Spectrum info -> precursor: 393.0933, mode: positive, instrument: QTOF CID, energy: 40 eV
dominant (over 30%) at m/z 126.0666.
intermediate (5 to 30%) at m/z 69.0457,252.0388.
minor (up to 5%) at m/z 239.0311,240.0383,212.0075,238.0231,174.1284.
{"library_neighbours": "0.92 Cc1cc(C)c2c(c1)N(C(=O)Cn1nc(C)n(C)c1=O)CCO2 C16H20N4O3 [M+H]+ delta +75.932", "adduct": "[M+H]+", "neutral_mass": "392.0848", "formula": "C17H21BrN4O2", "fragments": "252.0388 C12H15BrN+; 239.0311 C11H14BrN+; 126.0666 C5H8N3O+", "smiles": "c1(C)nn(CC(=O)N2CCCc3cc(Br)cc(CC)c32)c(=O)n1C"}
